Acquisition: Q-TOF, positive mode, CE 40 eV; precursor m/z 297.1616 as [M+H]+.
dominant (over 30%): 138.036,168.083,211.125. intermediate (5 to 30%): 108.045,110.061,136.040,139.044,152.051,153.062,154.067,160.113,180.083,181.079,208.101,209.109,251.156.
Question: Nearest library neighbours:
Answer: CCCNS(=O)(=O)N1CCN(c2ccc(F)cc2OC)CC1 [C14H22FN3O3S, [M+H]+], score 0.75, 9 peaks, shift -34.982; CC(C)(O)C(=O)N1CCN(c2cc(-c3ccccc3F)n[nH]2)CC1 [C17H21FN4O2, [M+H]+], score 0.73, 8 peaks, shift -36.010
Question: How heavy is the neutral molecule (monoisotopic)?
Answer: 296.1536
Question: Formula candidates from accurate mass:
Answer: C8H21FN8OS (+0.1 ppm), C15H21FN2O3 (+2.4 ppm), C9H22FN6O2P (+5.9 ppm), C8H24N8S2 (-7.5 ppm), C15H24ClF3 (+8.3 ppm); 25 CHNOPSFCl formulas within 10 ppm
Question: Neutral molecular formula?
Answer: C15H21FN2O3
Question: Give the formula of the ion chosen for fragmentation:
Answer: C15H22FN2O3+
Question: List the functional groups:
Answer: amide, alcohol, methoxy, aniline nitrogen, benzene ring, piperazine, aryl fluoride
Question: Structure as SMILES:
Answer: COc1cccc(F)c1N1CCN(C(=O)C(C)(C)O)CC1
Question: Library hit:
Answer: 1-[4-(2-fluoro-6-methoxyphenyl)piperazin-1-yl]-2-hydroxy-2-methylpropan-1-one
